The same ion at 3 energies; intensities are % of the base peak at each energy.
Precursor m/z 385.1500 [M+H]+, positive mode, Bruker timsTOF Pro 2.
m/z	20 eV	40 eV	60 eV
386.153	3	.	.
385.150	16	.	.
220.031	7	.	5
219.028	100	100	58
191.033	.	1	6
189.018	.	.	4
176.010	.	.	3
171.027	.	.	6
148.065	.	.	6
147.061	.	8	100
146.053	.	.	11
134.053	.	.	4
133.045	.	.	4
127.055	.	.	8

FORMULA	C20H21FN4OS
SMILES	Cc1sc(C(=O)N2CCN(c3cnn(C)c3)CC2)cc1-c1ccc(F)cc1
